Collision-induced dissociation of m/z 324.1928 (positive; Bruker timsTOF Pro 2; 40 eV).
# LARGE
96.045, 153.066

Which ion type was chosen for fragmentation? [M+H]+
Anyone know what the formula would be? C16H25N3O4
Which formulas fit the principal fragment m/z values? 153.066 C7H9N2O2+, 96.045 C5H6NO+
What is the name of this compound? 5-({3,8-dioxa-11-azaspiro[5.6]dodecan-11-yl}methyl)-1,3-dimethyl-1,2,3,4-tetrahydropyrimidine-2,4-dione
Which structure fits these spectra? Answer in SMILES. Cn1cc(CN2CCOCC3(CCOCC3)C2)c(=O)n(C)c1=O
